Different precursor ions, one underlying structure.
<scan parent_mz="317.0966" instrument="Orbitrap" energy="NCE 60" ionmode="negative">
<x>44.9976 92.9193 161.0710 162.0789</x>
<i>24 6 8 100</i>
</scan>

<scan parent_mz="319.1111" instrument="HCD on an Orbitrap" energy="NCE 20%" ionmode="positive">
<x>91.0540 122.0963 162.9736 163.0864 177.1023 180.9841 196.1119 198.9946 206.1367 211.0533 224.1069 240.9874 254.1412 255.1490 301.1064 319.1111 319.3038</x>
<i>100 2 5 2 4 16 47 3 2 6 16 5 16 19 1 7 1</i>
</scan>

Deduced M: 318.1039 from 317.0966 as [M-H]-; 318.1038 from 319.1111 as [M+H]+.
formula: C16H18N2O3S
fragments: from the [M+H]+ precursor, 211.0533 C9H11N2O2S+, 91.0540 C7H7+
smiles: CNC(=O)Cc1ccc(NS(=O)(=O)Cc2ccccc2)cc1
